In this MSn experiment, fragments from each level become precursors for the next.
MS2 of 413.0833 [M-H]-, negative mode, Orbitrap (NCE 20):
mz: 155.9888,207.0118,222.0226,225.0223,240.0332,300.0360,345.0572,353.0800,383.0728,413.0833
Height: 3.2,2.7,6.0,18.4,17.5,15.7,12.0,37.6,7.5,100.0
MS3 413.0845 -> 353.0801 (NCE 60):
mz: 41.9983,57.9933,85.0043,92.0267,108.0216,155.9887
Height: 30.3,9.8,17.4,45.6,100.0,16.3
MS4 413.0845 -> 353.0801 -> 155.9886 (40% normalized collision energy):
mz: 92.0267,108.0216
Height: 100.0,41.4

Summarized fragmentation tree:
C17H21N2O6S2- -(C2H4S)-> C15H17N2O6S- -(C9H13N2O3)-> C6H4O3S-
Assigned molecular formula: C17H22N2O6S2. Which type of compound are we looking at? Benzene and substituted derivatives. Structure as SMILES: CC1(C)SCCN(S(=O)(=O)c2ccc(OCC#CCO)cc2)C1C(=O)NO. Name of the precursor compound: Apratastat.
